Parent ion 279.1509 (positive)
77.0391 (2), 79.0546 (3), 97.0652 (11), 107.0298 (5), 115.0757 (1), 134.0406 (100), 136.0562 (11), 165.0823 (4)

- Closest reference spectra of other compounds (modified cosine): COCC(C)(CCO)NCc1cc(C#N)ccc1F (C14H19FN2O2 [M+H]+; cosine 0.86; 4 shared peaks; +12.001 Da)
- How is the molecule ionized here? [M+H]+
- Possible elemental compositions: C16H23O2P (+0.2 ppm), C15H19FN2O2 (+2.0 ppm), C12H20F2N2O3 (-2.1 ppm), C13H24FO3P (-3.9 ppm), C10H20ClFN6 (+5.1 ppm); 13 CHNOPSFCl formulas within 10 ppm
- What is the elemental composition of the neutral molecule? C15H19FN2O2
- Assign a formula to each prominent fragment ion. 165.0823 C9H10FN2+; 136.0562 C8H7FN+; 134.0406 C8H5FN+; 107.0298 C7H4F+; 97.0652 C6H9O+
- Connectivity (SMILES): CN(Cc1ccc(F)c(C#N)c1)C1(CO)CCOCC1
- Which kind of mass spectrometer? Bruker timsTOF Pro 2
- Energy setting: 40 eV
- Collision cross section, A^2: 166.5
